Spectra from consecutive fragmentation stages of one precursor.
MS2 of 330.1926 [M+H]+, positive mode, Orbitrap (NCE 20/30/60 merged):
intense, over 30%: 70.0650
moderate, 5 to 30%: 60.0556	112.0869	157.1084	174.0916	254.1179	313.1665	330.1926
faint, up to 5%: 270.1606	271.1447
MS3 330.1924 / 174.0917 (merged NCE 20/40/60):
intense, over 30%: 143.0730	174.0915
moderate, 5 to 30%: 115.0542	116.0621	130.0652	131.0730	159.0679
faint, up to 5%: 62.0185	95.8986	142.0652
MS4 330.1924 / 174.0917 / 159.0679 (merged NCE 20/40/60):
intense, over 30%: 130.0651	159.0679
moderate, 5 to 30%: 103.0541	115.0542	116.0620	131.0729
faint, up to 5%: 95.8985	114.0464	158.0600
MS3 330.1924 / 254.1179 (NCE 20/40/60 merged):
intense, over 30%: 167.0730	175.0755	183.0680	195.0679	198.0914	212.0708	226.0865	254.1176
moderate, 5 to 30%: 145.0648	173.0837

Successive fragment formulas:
C17H24N5O2+, minus C6H12N4O gives C11H12NO+, minus CH3 gives C10H9NO+
C17H24N5O2+, minus CH8N4 gives C16H16NO2+
formula: C17H23N5O2
name: H-Arg-4MbetaNA
smiles: COc1cc(NC(=O)C(N)CCCN=C(N)N)cc2ccccc12
